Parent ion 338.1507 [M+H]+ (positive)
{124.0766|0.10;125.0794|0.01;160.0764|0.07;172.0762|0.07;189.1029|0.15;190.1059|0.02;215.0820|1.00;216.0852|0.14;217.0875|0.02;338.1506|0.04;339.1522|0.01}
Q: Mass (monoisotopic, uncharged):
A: 337.1426
Q: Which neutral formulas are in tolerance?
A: C19H19N3O3 (+2.3 ppm), C12H16FN9O2 (+6.9 ppm), C14H17F2N7O (-8.4 ppm), C12H24N3O6P (+9.3 ppm); 49 CHNOPSFCl formulas within 10 ppm
Q: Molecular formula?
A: C19H19N3O3
Q: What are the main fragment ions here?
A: 215.0820 C12H11N2O2+; 189.1029 C11H13N2O+; 172.0762 C11H10NO+; 160.0764 C10H10NO+; 124.0766 C7H10NO+
Q: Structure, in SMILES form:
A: COc1ccccc1NC(=O)NCCc1coc(-c2ccccc2)n1
Q: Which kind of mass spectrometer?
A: Bruker timsTOF Pro 2
Q: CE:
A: 20 eV
Q: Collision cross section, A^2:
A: 181.7
